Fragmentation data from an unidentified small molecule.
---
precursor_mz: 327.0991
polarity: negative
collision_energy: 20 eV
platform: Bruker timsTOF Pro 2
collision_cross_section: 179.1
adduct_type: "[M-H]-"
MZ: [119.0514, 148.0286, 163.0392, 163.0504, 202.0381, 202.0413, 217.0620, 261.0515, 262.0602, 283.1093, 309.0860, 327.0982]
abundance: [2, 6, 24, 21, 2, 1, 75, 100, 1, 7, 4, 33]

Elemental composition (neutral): C17H16N2O5
Please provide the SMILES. N(C(=O)C1C2C=CC(C2)C1C(=O)O)c1ccc2c(c1)oc(=O)n2C
